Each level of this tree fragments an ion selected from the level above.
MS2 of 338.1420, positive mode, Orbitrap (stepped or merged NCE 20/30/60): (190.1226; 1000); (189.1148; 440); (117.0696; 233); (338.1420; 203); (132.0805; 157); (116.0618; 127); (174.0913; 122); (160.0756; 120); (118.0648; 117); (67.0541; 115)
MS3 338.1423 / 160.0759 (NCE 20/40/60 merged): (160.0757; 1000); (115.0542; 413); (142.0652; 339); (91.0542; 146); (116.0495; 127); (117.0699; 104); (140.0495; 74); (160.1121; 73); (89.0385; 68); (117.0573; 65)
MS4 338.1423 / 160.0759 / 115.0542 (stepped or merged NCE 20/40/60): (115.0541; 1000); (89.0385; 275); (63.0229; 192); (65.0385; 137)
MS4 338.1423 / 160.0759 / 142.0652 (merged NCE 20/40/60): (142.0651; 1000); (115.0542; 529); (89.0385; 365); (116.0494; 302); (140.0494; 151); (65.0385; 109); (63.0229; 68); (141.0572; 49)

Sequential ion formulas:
C17H24NO4S+, minus C7H14O3S gives C10H10NO+, minus CH3NO gives C9H7+
C17H24NO4S+, minus C7H14O3S gives C10H10NO+, minus H2O gives C10H8N+
1. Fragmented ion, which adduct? [M+H]+
2. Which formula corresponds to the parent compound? C17H23NO4S
3. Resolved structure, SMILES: CC(C(=O)N1CCc2ccccc2C1)S(=O)(=O)C1CCOCC1
